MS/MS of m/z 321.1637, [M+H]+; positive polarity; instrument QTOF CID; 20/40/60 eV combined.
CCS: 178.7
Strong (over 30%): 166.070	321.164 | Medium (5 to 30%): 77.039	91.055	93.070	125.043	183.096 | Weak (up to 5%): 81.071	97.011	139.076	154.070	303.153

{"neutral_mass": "320.1558", "precursor_ion": "C17H25N2O2S+", "fragments": "183.096 C9H15N2S+, 166.070 C9H12NS+, 154.070 C8H12NS+, 125.043 C7H9S+, 93.070 C7H9+, 91.055 C7H7+, 77.039 C6H5+", "formula": "C17H24N2O2S", "rdbe": "7", "groups": "amide; thiazole", "smiles": "c12nc(C)sc1CCCC2CNC(=O)C1CC12CCOCC2"}
